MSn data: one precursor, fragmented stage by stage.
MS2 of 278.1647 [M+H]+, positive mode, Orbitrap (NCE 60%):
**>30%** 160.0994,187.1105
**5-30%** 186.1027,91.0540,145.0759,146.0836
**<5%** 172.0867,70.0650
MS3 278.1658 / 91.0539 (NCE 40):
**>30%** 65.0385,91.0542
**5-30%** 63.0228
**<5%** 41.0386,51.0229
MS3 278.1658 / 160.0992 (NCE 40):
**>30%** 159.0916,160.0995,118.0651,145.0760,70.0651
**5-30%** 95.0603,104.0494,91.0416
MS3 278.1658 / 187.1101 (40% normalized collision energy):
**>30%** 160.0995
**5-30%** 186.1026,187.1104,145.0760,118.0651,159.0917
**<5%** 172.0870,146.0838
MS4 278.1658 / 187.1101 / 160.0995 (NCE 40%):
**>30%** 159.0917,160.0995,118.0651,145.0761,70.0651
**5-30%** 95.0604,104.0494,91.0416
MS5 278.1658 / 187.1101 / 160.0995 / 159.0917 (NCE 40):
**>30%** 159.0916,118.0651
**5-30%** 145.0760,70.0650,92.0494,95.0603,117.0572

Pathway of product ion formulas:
C18H20N3+, minus C11H13N3 gives C7H7+
C18H20N3+, minus C7H7 gives C11H13N3+, minus CHN gives C10H12N2+, minus H gives C10H11N2+
Question: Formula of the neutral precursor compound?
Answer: C18H19N3
Question: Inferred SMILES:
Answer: Cc1nc(-c2cccc(NCc3ccccc3)c2)[nH]c1C
